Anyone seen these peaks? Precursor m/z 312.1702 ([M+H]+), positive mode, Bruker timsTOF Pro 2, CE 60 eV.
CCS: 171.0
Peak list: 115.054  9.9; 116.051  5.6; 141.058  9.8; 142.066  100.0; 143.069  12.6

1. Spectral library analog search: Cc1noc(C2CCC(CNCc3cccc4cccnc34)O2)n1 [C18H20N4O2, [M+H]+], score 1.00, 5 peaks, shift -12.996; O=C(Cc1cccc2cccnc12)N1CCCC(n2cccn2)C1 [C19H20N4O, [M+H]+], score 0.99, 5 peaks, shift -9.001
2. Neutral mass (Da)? 311.1634
3. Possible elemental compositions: C13H22ClN7 (+1.3 ppm), C18H21N3O2 (-1.5 ppm), C11H26FN5S2 (+5.0 ppm), C14H17N9 (+7.2 ppm), C10H22FN5O5 (+7.8 ppm); 25 CHNOPSFCl formulas within 10 ppm
4. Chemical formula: C18H21N3O2
5. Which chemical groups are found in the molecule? amide; benzene ring; pyridine; piperidine
6. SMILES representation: CC1CCC(C(N)=O)CN1C(=O)Cc1cccc2cccnc12
